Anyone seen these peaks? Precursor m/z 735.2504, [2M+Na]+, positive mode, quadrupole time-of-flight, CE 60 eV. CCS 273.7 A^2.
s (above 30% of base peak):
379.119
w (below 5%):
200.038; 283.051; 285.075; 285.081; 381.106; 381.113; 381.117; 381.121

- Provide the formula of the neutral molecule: C18H20N4O2S
- Groups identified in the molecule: amide, furan, thiazole, pyrimidine
- Best-matching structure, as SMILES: Cc1ccc(CN(C(=O)c2sc(-c3ncccn3)nc2C)C(C)C)o1
- Library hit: 4-methyl-N-[(5-methylfuran-2-yl)methyl]-N-(propan-2-yl)-2-(pyrimidin-2-yl)-1,3-thiazole-5-carboxamide
